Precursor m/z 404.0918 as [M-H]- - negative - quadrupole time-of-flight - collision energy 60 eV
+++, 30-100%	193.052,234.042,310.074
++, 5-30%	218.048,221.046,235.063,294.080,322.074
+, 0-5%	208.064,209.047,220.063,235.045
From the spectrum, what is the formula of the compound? C21H16ClN5O2. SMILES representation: COCCn1c(NC(=O)c2ccccc2Cl)c(C#N)c2nc3ccccc3nc21.
